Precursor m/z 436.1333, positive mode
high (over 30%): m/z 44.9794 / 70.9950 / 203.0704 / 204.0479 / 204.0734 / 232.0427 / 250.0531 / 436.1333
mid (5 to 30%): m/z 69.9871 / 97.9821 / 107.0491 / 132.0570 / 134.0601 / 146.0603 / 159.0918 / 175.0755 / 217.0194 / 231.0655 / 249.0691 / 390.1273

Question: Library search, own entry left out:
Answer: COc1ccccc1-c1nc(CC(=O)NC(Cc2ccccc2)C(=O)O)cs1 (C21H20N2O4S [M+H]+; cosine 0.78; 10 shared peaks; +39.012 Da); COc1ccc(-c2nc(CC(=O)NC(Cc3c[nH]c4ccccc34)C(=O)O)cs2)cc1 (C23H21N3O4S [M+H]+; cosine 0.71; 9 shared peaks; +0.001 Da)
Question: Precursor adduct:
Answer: [M+H]+
Question: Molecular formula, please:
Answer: C23H21N3O4S
Question: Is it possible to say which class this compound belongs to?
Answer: Carboxylic acids and derivatives
Question: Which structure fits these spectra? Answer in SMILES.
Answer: COc1ccccc1-c1nc(CC(=O)NC(Cc2c[nH]c3ccccc23)C(=O)O)cs1
Question: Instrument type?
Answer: Orbitrap ID-X, MSn scans merged into one pseudo-MS2
Question: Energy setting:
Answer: stepped or merged NCE 20/30/40/60
